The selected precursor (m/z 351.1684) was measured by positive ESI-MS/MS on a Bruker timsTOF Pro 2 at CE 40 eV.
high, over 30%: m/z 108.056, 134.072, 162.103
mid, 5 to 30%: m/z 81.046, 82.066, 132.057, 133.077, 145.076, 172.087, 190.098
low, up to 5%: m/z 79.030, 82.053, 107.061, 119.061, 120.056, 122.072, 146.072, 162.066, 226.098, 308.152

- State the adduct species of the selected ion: [M+H]+
- Formula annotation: C17H18N8O
- Identified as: 1-(pyrazin-2-yl)-N-[4-(1H-1,2,3,4-tetrazol-5-yl)phenyl]piperidine-4-carboxamide
- Best-matching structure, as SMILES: c1cc(-c2nnn[nH]2)ccc1NC(=O)C1CCN(c2cnccn2)CC1
